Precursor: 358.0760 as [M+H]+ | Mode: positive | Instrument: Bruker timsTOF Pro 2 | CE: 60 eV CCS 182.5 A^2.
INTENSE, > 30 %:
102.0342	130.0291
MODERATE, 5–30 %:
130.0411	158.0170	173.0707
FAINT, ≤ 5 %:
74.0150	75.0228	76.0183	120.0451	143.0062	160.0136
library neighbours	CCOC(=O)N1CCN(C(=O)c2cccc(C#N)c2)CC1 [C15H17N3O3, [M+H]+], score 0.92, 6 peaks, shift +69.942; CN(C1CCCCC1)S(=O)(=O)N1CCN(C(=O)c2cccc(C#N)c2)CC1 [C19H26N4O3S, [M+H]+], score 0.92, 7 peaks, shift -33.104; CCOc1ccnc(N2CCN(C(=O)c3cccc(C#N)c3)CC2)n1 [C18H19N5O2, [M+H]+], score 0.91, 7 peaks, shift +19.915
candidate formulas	C18H13ClFN3O2 (+1.9 ppm), C9H14F6N3O3P (+2.9 ppm), C14H17FN3O3PS (-7.0 ppm), C10H14F3N5O4S (-8.8 ppm), C12H12FN5O7 (-9.4 ppm); 119 CHNOPSFCl formulas within 10 ppm
formula	C18H13ClFN3O2
smiles	N#Cc1cccc(C(=O)N2CCNC(=O)C2c2c(F)cccc2Cl)c1
name	3-[2-(2-chloro-6-fluorophenyl)-3-oxopiperazine-1-carbonyl]benzonitrile
